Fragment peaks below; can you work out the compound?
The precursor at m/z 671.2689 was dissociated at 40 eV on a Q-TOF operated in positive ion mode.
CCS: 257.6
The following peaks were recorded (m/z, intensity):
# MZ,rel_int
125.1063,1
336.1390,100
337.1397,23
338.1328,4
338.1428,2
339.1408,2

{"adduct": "[2M+H]+", "formula": "C16H21N3O3S", "smiles": "O=C1NCCc2ccc(S(=O)(=O)N3CCN4CCCC4C3)cc21"}
